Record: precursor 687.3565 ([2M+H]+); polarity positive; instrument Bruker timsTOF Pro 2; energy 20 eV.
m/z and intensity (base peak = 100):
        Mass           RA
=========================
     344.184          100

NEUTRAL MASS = 343.1757
FORMULA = C16H21N7O2
